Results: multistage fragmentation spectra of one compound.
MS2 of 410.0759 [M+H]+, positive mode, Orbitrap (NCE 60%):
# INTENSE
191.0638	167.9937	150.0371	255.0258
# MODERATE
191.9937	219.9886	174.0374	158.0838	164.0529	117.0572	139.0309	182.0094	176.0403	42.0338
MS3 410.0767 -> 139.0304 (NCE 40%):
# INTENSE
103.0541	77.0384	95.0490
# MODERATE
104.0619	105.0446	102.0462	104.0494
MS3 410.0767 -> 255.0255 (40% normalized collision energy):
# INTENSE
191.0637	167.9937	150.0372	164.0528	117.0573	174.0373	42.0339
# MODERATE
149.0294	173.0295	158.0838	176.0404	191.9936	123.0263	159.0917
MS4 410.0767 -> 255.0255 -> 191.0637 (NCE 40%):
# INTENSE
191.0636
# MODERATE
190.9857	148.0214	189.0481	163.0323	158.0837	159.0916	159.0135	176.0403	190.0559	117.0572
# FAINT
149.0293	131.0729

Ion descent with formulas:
C18H21ClN3O2S2+ -(C10H13N3O2S2)-> C8H8Cl+
C18H21ClN3O2S2+ -(C8H10ClN)-> C10H11N2O2S2+ -(O2S)-> C10H11N2S+
Empirical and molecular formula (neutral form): C18H20ClN3O2S2. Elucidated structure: [nH]1nc(-c2c(C)sc(C)c2S(=O)(=O)NCCc2ccc(Cl)cc2)cc1C. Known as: N-[2-(4-CHLOROPHENYL)ETHYL]-2,5-DIMETHYL-4-(3-METHYL-1H-PYRAZOL-5-YL)THIOPHENE-3-SULFONAMIDE.
